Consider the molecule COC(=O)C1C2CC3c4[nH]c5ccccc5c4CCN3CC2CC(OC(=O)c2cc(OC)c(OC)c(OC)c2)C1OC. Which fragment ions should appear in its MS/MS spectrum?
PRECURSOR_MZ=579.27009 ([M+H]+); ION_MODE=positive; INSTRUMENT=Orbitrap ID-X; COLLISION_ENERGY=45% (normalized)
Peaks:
|| 质荷比 || 相对强度 [%] ||
|| 144.08072 || 57 ||
|| 158.09651 || 5 ||
|| 170.09656 || 5 ||
|| 185.10767 || 6 ||
|| 192.10214 || 12 ||
|| 195.06543 || 100 ||
|| 224.12875 || 5 ||
|| 236.12920 || 6 ||
|| 335.17682 || 8 ||
|| 367.20288 || 7 ||
